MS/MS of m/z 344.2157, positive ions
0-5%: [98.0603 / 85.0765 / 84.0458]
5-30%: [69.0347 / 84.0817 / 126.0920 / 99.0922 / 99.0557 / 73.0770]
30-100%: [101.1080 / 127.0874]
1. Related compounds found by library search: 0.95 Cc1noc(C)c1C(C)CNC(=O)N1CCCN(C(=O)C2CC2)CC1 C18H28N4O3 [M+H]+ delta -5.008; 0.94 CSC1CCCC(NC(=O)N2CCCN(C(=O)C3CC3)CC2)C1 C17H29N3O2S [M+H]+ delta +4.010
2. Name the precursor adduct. [M+H]+
3. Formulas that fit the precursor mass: C18H31FNO2P (+2.3 ppm), C17H27F2N3O2 (+3.8 ppm), C22H30ClN (+5.1 ppm), C20H26FN3O (+7.1 ppm); 24 CHNOPSFCl formulas within 10 ppm
4. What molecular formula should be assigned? C17H27F2N3O2
5. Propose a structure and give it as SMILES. FC1(F)CCC(CNC(=O)N2CCCN(C(=O)C3CC3)CC2)CC1
6. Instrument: Bruker timsTOF Pro 2
7. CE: 60 eV
